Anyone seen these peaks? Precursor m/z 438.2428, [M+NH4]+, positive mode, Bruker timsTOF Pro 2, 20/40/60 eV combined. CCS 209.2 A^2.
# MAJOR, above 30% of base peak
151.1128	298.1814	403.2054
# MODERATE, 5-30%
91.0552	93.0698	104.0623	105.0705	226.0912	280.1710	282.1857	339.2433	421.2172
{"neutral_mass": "420.2083", "fragments": "403.2054 C22H31N2O3S+, 298.1814 C19H24NO2+, 282.1857 C19H24NO+, 280.1710 C19H22NO+, 151.1128 C10H15O+", "diagnostic_ions": "91.0552 = benzyl/tropylium", "formula": "C22H32N2O4S", "rdbe": "8", "smiles": "CC(C)NS(=O)(=O)Cc1ccc(CNC(=O)C23CC4CC(CC(O)(C4)C2)C3)cc1", "name": "3-hydroxy-N-[(4-{[(propan-2-yl)sulfamoyl]methyl}phenyl)methyl]adamantane-1-carboxamide"}
